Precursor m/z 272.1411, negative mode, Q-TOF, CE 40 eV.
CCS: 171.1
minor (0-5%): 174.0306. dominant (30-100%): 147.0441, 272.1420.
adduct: [M-H]-
neutral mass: 273.1477
candidate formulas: C15H19N3O2 (+2.4 ppm), C13H24NO3P (-3.7 ppm), C14H24ClNO2 (-4.3 ppm), C8H16FN9O (+8.0 ppm); 13 CHNOPSFCl formulas within 10 ppm
formula: C15H19N3O2
fragments: 174.0306 C8H4N3O2-
smiles: c1cc(NC(=O)C2CCCCCC2)cc2[nH]c(=O)[nH]c12
name: N-(2-oxo-2,3-dihydro-1H-1,3-benzodiazol-5-yl)cycloheptanecarboxamide
